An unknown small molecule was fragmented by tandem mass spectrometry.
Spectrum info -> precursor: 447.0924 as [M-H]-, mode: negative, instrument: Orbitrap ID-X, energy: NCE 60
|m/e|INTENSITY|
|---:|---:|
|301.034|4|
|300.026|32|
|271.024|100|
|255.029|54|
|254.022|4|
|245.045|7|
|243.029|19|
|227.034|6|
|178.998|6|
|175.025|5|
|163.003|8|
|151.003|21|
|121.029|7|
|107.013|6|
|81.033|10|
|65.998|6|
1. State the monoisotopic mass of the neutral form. 448.1006
2. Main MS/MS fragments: 300.026 C15H8O7-; 271.024 C14H7O6-; 255.029 C14H7O5-; 243.029 C13H7O5-; 151.003 C7H3O4-
3. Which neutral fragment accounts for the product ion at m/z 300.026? C6H11O4
4. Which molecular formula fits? C21H20O11
5. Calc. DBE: 12
6. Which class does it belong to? Flavonoids / Flavonoid glycosides
7. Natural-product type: Shikimates and Phenylpropanoids; Flavonoids; Flavonols
8. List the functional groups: phenol; alcohol; glycoside; benzene ring
9. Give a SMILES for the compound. CC1OC(Oc2c(-c3ccc(O)c(O)c3)oc3cc(O)cc(O)c3c2=O)C(O)C(O)C1O
10. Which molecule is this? quercitrin
11. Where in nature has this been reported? Hypericum perforatum, Malus pumila, Malus domestica, among others
